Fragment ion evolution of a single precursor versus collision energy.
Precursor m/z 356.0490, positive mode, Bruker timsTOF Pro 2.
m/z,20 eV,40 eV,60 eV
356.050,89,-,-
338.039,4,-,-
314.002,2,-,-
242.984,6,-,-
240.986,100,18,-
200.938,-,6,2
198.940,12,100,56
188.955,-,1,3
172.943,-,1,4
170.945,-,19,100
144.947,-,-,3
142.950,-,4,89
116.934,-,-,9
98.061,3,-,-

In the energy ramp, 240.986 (C10H10BrO2+) starts as the base peak and 170.945 (C6H4BrO+) ends as it.
What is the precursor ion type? [M+H]+. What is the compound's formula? C15H18BrNO4. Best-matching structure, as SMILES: CC(C)Oc1cc(Br)cc(C(=O)N2CCC(C(=O)O)C2)c1.
